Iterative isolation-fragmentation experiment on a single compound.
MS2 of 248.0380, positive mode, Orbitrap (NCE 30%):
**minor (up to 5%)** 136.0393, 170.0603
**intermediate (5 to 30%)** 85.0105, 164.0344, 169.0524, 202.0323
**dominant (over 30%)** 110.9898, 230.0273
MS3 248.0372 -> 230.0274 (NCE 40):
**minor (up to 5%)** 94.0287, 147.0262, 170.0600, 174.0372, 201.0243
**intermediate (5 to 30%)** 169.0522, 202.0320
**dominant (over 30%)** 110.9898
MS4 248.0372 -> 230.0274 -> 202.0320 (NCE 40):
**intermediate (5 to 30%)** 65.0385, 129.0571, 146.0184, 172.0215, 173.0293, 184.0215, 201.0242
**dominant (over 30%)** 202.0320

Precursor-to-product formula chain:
C12H10NO3S+ -(H2O)-> C12H8NO2S+ -(CO)-> C11H8NOS+
Question: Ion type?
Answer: [M+H]+
Question: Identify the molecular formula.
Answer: C12H9NO3S
Question: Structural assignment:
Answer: O=C(O)c1cccc(NC(=O)c2cccs2)c1
